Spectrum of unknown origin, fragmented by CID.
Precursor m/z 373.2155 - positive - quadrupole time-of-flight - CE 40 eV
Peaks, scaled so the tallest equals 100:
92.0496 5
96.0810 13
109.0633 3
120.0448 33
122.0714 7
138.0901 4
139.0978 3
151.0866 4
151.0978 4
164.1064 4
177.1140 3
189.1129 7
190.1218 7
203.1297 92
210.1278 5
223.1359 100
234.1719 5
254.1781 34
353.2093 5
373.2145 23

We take [M+H]+, so the intact neutral weighs 373.2155 - 1.0073 = 372.2082 Da.
Against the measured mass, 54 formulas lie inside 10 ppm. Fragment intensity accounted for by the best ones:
C16H26F2N6O2 -0.8 ppm, 99%
C17H30FN4O2P -2.2 ppm, 99%
C19H25FN6O +2.2 ppm, 100%
C18H29FN2O5 +5.8 ppm, 99%
Consensus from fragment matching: C19H25FN6O (+2.2 ppm error, RDBE 10).
Proposed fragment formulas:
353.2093 C19H25N6O+, loss of hydrogen fluoride (FH)
254.1781 C12H21FN5+, loss of C7H5NO
223.1359 C11H16FN4+, loss of C8H10N2O
203.1297 C11H15N4+, loss of C8H11FN2O
189.1129 C10H13N4+, loss of C9H13FN2O
122.0714 C6H8N3+, loss of C13H18FN3O
120.0448 C7H6NO+, loss of C12H20FN5
96.0810 C6H10N+, loss of C13H16FN5O
92.0496 C6H6N+, loss of C13H20FN5O
Substructure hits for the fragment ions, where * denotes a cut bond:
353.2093 *C1CC(CN(C)C(=O)Cc2cccnc2)N(c2ccnc(N(C)C)n2)C1
254.1781 *N(C)CC1CC(F)CN1c1ccnc(N(C)C)n1
223.1359 *CC1CC(F)CN1c1ccnc(N(C)C)n1
203.1297 *CC1CC(*)CN1c1ccnc(N(C)C)n1
Formula C19H25FN6O - structure CN(CC1CC(F)CN1c1ccnc(N(C)C)n1)C(=O)Cc1cccnc1.
